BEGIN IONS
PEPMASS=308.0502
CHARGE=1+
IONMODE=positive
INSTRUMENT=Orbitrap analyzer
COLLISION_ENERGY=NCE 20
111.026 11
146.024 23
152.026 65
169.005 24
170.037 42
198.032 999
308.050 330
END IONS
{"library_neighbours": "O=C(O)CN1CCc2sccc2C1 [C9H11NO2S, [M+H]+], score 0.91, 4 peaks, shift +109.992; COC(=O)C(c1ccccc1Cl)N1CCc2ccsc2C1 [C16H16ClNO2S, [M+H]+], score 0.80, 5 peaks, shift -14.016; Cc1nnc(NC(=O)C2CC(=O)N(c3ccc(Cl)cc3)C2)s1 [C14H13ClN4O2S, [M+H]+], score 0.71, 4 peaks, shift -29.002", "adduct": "[M+H]+", "formula": "C15H14ClNO2S", "fragments": "198.032 C9H9ClNO2+, 170.037 C8H9ClNO+, 152.026 C8H7ClN+", "name": "clopidogrel carboxylic acid", "smiles": "O=C(O)C(c1ccccc1Cl)N1CCc2sccc2C1"}
